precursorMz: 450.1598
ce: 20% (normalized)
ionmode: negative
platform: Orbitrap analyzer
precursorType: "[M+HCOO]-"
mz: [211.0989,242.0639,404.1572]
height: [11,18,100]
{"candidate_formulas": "C12H29FN5O5PS (+1.2 ppm), C22H23N5OS (-1.8 ppm), C15H25F5N3O2P (+2.8 ppm), C16H28ClN5O3S (+3.6 ppm), C10H26F2N9O2PS (-4.9 ppm); 59 CHNOPSFCl formulas within 5 ppm", "formula": "C22H23N5OS", "fragments": "211.0989 C12H11N4-", "smiles": "CCn1c(SCC(=O)NCCc2ccccc2)nnc1-c1c[nH]c2ccccc12"}
